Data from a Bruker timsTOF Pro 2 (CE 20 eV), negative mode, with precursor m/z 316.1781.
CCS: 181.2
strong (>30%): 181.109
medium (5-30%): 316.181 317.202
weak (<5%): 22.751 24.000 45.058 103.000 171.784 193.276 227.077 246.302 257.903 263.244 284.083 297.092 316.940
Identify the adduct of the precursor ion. [M-H]-
Determine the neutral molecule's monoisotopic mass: 317.1852
Based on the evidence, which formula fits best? C16H23N5O2
What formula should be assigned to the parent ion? C16H22N5O2-
Determine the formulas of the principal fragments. 181.109 C8H13N4O-; 24.000 C2-
Q: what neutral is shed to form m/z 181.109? C8H9NO
Assigned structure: C1CC(c2ncn[nH]2)C(CN(C)C(=O)c2cc[nH]c2CCC)O1
